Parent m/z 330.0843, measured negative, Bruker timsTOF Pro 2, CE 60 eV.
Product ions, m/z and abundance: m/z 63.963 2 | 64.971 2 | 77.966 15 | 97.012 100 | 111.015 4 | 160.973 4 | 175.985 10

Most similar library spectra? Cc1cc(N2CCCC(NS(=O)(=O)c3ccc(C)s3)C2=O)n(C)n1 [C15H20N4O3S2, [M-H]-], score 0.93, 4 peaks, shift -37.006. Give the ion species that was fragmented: [M-H]-. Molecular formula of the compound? C14H21NO4S2. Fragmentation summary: 175.985 C5H6NO2S2-; 97.012 C5H5S-; 77.966 NO2S-. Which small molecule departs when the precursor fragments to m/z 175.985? C9H14O2. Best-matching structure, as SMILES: Cc1csc(S(=O)(=O)N2CCCCC2CCCC(=O)O)c1. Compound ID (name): 4-{1-[(4-methylthiophen-2-yl)sulfonyl]piperidin-2-yl}butanoic acid.
